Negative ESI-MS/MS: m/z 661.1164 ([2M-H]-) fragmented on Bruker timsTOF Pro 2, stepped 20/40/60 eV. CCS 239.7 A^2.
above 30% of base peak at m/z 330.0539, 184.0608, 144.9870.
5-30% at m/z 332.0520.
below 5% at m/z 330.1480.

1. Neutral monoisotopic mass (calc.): 331.0623
2. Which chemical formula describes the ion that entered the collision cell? C28H29Cl2F2N2O10-
3. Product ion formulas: 184.0608 C8H10NO4-
4. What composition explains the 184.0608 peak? C8H10NO4-
5. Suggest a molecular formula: C14H15ClFNO5
6. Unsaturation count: 7
7. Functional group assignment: carboxylic acid, amide, benzene ring, morpholine, aryl fluoride, aryl chloride
8. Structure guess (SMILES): O=C(O)C1CN(C(=O)CCOc2ccc(F)cc2Cl)CCO1
9. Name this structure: 4-[3-(2-chloro-4-fluorophenoxy)propanoyl]morpholine-2-carboxylic acid
